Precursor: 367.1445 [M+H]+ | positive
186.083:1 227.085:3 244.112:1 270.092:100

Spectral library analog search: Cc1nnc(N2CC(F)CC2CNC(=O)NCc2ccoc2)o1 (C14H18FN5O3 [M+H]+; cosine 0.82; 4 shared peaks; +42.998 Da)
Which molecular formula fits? C16H22N4O4S
Exercise: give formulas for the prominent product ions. 270.092 C11H16N3O3S+, 227.085 C10H15N2O2S+
Output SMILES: c1(C)c(C)nc(SCC(=O)NC(=O)NCc2ccco2)n1CCOC
Instrument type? Bruker timsTOF Pro 2
CE: 20 eV
Collision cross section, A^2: 190.2
